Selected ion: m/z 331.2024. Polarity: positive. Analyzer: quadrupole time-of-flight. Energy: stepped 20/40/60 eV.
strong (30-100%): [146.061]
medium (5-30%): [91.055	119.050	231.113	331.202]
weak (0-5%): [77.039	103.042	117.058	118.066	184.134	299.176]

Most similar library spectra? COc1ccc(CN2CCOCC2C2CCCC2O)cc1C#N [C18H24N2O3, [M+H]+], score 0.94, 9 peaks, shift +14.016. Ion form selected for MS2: [M+H]+. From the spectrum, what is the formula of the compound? C19H26N2O3. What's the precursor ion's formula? C19H27N2O3+. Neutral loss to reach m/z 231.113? C6H12O. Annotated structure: COc1ccc(CN2CCOCC2C2CCCC2OC)cc1C#N. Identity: 2-methoxy-5-{[3-(2-methoxycyclopentyl)morpholin-4-yl]methyl}benzonitrile.
